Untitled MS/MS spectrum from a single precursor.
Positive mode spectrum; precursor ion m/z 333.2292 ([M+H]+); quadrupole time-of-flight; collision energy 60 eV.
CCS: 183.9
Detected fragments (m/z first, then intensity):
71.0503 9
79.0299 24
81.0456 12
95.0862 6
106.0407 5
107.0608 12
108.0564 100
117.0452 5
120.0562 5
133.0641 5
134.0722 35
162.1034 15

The [M+H]+ assignment implies a neutral mass of 333.2292 - 1.0073 = 332.2219 Da.
A 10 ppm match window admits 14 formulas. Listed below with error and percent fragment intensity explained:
C11H28N10S 0.0 ppm, 50%
C18H28N4O2 +2.1 ppm, 80%
C11H25FN10O +6.7 ppm, 53%
C13H26F2N8 -8.8 ppm, 53%
Going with C18H28N4O2 here - most fragments fit it, +2.1 ppm off, RDBE 7.
Peak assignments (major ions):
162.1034 C9H12N3+, loss of C9H17NO2
134.0722 C7H8N3+, loss of C11H21NO2
108.0564 C5H6N3+, loss of C13H23NO2
107.0608 C6H7N2+, loss of C12H22N2O2
81.0456 C4H5N2+, loss of C14H24N2O2
79.0299 C4H3N2+, loss of C14H26N2O2
71.0503 C4H7O+, loss of C14H22N4O
These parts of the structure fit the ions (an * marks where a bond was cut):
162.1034 *C1CCN(c2cnccn2)CC1
81.0456 *c1cnccn1
79.0299 *c1cnccn1
71.0503 *COC(*)CC
We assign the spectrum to 2-ethyl-N-methyl-N-[1-(pyrazin-2-yl)piperidin-4-yl]oxane-3-carboxamide, formula C18H28N4O2, SMILES CCC1OCCCC1C(=O)N(C)C1CCN(c2cnccn2)CC1.
Without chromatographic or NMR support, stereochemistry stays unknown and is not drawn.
